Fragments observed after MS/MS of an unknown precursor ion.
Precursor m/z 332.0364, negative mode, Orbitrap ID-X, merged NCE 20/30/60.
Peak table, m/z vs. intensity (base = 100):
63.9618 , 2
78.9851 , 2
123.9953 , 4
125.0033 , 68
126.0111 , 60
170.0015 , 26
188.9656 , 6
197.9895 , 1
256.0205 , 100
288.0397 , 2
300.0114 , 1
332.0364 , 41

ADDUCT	[M-H]-
NEUTRAL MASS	333.0438
PRECURSOR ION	C13H15ClNO5S-
FRAGMENTS	256.0205 C11H11ClNO2S-, 170.0015 C7H5ClNO2-, 126.0111 C6H5ClN-, 123.9953 C6H3ClN-
FORMULA	C13H16ClNO5S
RDBE	6
GROUPS	carboxylic acid; methoxy; aniline nitrogen; sulfonamide; benzene ring; aryl chloride
SMILES	COC(CS(=O)(=O)Nc1ccc(Cl)cc1C(=O)O)C1CC1
